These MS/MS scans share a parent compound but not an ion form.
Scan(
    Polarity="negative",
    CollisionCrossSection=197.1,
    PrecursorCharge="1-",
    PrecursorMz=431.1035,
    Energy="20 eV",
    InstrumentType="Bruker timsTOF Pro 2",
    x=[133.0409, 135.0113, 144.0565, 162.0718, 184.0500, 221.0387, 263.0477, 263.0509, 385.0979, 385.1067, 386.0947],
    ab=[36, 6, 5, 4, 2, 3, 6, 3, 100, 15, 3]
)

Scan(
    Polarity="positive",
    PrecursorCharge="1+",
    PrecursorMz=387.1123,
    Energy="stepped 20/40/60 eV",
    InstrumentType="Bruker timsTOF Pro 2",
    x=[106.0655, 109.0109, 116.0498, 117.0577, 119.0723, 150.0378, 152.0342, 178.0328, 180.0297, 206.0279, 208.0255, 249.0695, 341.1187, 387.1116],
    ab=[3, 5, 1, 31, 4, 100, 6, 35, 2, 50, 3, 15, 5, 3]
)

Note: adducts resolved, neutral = 386.1053 from 431.1035 as [M+HCOO]-; 386.1050 from 387.1123 as [M+H]+.
formula	C18H18N4O4S
fragments	from the [M+HCOO]- precursor, 385.0979 C18H17N4O4S-, 221.0387 C10H9N2O2S-, 162.0718 C5H12N3OS-, 144.0565 C8H6N3-, 133.0409 C7H5N2O-
smiles	O=C(CN1C(=O)CSc2ccccc21)NCCNc1ccccc1[N+](=O)[O-]
name	N-{2-[(2-nitrophenyl)amino]ethyl}-2-(3-oxo-3,4-dihydro-2H-1,4-benzothiazin-4-yl)acetamide
